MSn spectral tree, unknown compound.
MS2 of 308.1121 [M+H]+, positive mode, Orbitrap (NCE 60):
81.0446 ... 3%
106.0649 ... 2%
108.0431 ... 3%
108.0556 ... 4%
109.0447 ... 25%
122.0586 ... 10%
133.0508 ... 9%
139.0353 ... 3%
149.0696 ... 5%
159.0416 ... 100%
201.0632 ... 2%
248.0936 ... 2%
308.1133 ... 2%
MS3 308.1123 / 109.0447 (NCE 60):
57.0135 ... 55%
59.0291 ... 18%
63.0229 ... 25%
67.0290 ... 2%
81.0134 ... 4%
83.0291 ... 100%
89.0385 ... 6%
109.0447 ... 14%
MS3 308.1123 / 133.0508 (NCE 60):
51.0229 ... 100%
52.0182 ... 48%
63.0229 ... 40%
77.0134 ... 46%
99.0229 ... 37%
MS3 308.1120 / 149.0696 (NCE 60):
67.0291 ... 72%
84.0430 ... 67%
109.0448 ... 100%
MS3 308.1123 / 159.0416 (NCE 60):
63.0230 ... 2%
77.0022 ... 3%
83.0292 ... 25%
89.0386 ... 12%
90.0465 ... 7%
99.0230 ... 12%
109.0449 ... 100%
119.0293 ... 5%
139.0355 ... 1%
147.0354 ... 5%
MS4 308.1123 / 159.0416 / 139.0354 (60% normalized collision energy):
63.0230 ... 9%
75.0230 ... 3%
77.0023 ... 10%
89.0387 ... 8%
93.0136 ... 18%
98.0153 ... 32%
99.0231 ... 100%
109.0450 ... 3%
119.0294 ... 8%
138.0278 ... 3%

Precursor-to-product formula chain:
C14H13F3N5+, minus C7H7F2N5 gives C7H6F+
C14H13F3N5+, minus C8H8F3N gives C6H5N4+
C14H13F3N5+, minus C8H6F3 gives C6H7N5+
C14H13F3N5+, minus C6H7N5 gives C8H6F3+, minus FH gives C8H5F2+
Q: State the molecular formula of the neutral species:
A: C14H12F3N5
Q: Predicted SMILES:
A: c1nc2nc(C)cc(NCc3ccc(C(F)(F)F)cc3)n2n1
